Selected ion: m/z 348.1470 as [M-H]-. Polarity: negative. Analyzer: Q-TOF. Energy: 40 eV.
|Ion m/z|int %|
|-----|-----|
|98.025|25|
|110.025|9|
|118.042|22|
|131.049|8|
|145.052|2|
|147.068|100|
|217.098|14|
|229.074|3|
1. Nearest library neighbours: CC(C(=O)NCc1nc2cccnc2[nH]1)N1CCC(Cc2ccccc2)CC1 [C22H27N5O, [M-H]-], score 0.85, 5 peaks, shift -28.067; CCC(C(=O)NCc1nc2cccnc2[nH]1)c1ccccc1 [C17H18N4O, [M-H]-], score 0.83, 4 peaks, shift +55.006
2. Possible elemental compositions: C19H19N5O2 (+1.2 ppm), C9H26ClFN7O2P (-4.4 ppm), C14H25FN3O4P (-6.9 ppm), C11H26ClF2N5OS (+8.1 ppm), C11H20FN7O5 (+9.4 ppm); 54 CHNOPSFCl formulas within 10 ppm
3. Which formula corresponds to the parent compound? C19H19N5O2
4. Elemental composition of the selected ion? C19H18N5O2-
5. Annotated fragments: 217.098 C12H13N2O2-, 147.068 C7H7N4-, 118.042 C6H4N3-, 110.025 C5H4NO2-, 98.025 C4H4NO2-
6. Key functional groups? amide; lactam; benzene ring; pyridine; imidazole
7. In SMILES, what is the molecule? c1ccccc1CN1CC(C(=O)NCc2nc3cccnc3[nH]2)CC1=O
